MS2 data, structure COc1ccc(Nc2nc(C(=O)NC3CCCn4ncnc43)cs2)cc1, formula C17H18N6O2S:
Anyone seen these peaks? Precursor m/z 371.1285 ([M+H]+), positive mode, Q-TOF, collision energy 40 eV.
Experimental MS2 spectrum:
# TALL, >30%
122.0722, 165.0250, 205.0440, 233.0388
# MEDIUM, 5-30%
134.0608, 164.0173, 190.0206, 251.0494
# SHORT, <5%
120.0456, 232.0545, 354.1027
